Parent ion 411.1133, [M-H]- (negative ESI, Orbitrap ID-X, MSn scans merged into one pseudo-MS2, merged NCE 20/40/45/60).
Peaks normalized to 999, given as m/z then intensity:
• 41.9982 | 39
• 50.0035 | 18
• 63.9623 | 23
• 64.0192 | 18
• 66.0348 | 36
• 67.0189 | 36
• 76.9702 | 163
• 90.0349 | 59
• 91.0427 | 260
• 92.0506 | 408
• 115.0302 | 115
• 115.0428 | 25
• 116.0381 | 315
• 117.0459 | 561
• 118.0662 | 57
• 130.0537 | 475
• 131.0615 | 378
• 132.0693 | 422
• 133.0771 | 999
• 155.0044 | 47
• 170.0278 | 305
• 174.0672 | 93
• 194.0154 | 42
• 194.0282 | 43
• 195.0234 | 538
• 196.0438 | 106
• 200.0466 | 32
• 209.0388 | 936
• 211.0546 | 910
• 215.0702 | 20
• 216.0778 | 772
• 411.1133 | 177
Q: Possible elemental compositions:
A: C20H20N4O4S (+0.1 ppm), C15H23F2N2O7P (-1.3 ppm), C13H23ClFN6O4P (+3.6 ppm), C18H25N2O5PS (-3.9 ppm); 102 CHNOPSFCl formulas within 5 ppm
Q: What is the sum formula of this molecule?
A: C20H20N4O4S
Q: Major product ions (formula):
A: 211.0546 C9H11N2O2S-, 209.0388 C9H9N2O2S-, 195.0234 C8H7N2O2S-, 133.0771 C8H9N2-, 130.0537 C8H6N2-
Q: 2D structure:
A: CC(=NNC(=O)c1c(-c2ccccc2)noc1C)c1ccc(NS(C)(=O)=O)cc1
